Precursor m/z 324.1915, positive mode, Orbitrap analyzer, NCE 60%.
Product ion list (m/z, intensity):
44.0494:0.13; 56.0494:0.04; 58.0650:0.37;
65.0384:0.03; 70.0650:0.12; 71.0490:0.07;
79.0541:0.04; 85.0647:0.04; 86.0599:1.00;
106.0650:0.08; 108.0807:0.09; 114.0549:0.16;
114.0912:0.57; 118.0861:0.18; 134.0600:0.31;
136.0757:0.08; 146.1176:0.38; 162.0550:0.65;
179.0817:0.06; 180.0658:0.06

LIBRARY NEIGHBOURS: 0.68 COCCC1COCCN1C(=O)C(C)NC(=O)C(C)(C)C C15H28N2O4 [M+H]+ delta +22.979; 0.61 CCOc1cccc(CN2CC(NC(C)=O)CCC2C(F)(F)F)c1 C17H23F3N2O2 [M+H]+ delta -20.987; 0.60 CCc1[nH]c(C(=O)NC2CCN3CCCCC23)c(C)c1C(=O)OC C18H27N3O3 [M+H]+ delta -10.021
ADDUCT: [M+H]+
FORMULA: C16H25N3O4
FRAGMENTS: 162.0550 C9H8NO2+, 146.1176 C7H16NO2+, 114.0912 C6H12NO+, 86.0599 C4H8NO+, 58.0650 C3H8N+
SMILES: CCc1c(C(=O)N2CCOCC2CCOC)[nH]c(C)c1C(N)=O
